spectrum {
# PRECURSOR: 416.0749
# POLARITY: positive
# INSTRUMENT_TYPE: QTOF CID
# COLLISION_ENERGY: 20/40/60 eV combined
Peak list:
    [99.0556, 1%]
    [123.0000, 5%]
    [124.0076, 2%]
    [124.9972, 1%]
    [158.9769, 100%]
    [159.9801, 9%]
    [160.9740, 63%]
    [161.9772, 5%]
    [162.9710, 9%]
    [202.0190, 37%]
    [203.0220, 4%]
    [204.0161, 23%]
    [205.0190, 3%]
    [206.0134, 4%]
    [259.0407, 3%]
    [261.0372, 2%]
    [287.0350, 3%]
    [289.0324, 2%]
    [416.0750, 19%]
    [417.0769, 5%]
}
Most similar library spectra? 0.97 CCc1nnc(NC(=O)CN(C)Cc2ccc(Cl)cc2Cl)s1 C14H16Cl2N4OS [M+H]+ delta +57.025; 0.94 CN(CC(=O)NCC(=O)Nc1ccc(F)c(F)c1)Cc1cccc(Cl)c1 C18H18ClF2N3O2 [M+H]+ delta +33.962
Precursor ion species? [M+H]+
Candidate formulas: C12H14F4N5O5P (+1.8 ppm), C18H17Cl2F2N3O2 (+2.5 ppm), C11H11ClF5N9O (-4.6 ppm), C11H24F2NO7PS2 (-5.7 ppm), C24H17NO2S2 (-5.9 ppm); 242 CHNOPSFCl formulas within 10 ppm
Chemical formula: C18H17Cl2F2N3O2
Top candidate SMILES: C(C(=O)NCC(=O)Nc1ccc(F)c(F)c1)N(C)Cc1ccc(Cl)c(Cl)c1
